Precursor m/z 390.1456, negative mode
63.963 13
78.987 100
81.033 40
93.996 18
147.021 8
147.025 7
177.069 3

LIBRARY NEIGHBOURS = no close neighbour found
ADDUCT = [M+HCOO]-
NEUTRAL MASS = 345.1471
CANDIDATE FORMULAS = C13H23N5O4S (+0.9 ppm), C11H28N3O5PS (-3.9 ppm), C13H26ClF2N3OS (+6.0 ppm), C11H22F3N5O2S (+8.0 ppm), C10H27N5O4S2 (-8.8 ppm); 56 CHNOPSFCl formulas within 10 ppm
FORMULA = C13H23N5O4S
FRAGMENTS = 93.996 CH4NO2S-; 81.033 C5H5O-; 78.987 CH3O2S-; 63.963 O2S-
GROUPS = methoxy, sulfonamide, urea, piperidine, pyrazole
SMILES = COCCn1cc(NC(=O)NC2CCN(S(C)(=O)=O)CC2)cn1
INSTRUMENT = Bruker timsTOF Pro 2
COLLISION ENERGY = 60 eV
CCS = 195.8
